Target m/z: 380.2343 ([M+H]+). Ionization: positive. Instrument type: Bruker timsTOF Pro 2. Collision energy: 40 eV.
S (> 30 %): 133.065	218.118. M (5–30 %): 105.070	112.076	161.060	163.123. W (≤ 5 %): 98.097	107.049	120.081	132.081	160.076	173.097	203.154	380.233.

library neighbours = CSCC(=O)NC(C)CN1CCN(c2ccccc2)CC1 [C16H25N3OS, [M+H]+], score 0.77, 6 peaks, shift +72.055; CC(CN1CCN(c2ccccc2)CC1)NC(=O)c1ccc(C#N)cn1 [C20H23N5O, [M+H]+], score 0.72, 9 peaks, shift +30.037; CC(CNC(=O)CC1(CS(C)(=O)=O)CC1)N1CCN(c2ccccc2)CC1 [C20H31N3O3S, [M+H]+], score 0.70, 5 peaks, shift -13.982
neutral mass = 379.2260
candidate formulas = C16H29N9S (+1.0 ppm), C23H29N3O2 (+2.8 ppm), C19H25N9 (+9.8 ppm); 35 CHNOPSFCl formulas within 10 ppm
formula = C23H29N3O2
smiles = CC(CNC(=O)C1COc2ccccc2C1)N1CCN(c2ccccc2)CC1
name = N-[2-(4-phenylpiperazin-1-yl)propyl]-3,4-dihydro-2H-1-benzopyran-3-carboxamide
